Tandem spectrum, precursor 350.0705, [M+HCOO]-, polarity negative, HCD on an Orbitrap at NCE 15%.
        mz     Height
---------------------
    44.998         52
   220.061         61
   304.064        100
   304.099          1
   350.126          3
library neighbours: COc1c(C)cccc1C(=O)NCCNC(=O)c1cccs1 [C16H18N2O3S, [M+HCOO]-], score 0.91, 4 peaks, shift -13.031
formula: C15H15NO4S
groups: amide, alcohol, benzene ring, thiophene
smiles: CC(O)(CNC(=O)c1ccc2c(c1)OCO2)c1cccs1
